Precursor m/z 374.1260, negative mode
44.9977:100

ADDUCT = [M+HCOO]-
NEUTRAL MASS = 329.1277
CANDIDATE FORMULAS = C19H15N5O (+0.4 ppm), C11H16F5N5O (+0.9 ppm), C9H21F2N7S2 (+3.1 ppm), C9H21FN5O5P (+4.1 ppm), C17H20N3O2P (-4.6 ppm); 22 CHNOPSFCl formulas within 5 ppm
FORMULA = C19H15N5O
PRECURSOR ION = C20H16N5O3-
RDBE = 15
SMILES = C1(n2cc(-c3ccccc3)nn2)CN(C(=O)c2cccc(C#N)c2)C1
INSTRUMENT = Orbitrap ID-X
COLLISION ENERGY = 60% (normalized)
